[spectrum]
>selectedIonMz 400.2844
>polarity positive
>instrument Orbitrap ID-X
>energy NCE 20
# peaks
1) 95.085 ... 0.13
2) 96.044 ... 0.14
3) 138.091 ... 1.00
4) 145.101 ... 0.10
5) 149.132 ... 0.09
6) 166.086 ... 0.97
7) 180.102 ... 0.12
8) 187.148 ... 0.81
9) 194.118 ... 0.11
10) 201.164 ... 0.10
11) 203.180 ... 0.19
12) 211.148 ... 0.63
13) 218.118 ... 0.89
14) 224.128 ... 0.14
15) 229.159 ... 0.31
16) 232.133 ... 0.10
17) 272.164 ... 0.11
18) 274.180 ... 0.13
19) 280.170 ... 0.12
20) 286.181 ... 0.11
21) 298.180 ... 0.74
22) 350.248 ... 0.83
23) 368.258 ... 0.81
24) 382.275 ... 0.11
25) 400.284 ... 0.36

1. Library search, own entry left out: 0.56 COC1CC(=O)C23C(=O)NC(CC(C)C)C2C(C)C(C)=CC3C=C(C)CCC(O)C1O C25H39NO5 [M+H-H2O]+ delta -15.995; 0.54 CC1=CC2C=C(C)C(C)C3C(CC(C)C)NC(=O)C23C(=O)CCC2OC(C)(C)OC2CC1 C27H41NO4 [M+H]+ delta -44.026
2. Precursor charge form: [M+H-H2O]+
3. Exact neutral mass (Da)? 417.2879
4. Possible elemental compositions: C25H39NO4 (-0.5 ppm), C18H39N7O2S (-2.2 ppm), C16H38F3N7S (+3.7 ppm); 13 CHNOPSFCl formulas within 5 ppm
5. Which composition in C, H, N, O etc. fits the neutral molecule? C25H39NO4
6. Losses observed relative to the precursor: CH4O (methanol) to 368.258
7. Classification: Organoheterocyclic compounds > Isoindoles and derivatives > Isoindolines
8. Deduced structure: COC1CC(=O)C23C(=O)NC(CC(C)C)C2C(C)C(C)=CC3C=C(C)CCCC1O
